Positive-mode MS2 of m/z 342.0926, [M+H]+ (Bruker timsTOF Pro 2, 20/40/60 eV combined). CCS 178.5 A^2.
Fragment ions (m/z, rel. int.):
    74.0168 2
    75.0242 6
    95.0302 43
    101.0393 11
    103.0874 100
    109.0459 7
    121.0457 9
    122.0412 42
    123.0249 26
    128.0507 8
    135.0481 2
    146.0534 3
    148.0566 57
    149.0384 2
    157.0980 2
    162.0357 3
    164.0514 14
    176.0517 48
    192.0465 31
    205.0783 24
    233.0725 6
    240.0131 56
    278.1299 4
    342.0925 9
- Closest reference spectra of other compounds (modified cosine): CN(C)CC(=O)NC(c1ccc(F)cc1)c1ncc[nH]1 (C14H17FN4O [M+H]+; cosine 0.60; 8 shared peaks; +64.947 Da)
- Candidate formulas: C14H16FN3O4S (+2.3 ppm), C13H18ClF2NO5 (+3.4 ppm), C10H15N9OS2 (+3.6 ppm); 86 CHNOPSFCl formulas within 10 ppm
- What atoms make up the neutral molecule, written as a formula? C14H16FN3O4S
- For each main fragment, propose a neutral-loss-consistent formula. 240.0131 C10H7FNO3S+; 176.0517 C10H7FNO+; 164.0514 C9H7FNO+; 162.0357 C9H5FNO+; 148.0566 C9H7FN+; 109.0459 C7H6F+; 103.0874 C4H11N2O+; 95.0302 C6H4F+
- Indicative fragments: 109.0459 = fluorobenzyl
- Molecular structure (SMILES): CN(C)C(=O)CNS(=O)(=O)Cc1cc(-c2ccc(F)cc2)no1
